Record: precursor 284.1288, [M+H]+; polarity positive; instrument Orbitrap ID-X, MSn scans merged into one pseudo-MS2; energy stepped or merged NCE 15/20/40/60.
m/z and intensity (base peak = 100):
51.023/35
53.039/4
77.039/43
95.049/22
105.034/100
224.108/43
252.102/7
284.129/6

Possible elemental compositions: C12H20F3NOS (-0.9 ppm), C17H17NO3 (+2.4 ppm), C15H19F2NS (+3.2 ppm), C9H21N3O5S (+4.7 ppm); 12 CHNOPSFCl formulas within 5 ppm
Provide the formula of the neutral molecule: C17H17NO3
Molecular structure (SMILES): c1ccc(C(=O)NC(Cc2ccccc2)C(=O)OC)cc1
Chemical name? N-Benzoyl-L-Phenylalanine Methyl Ester
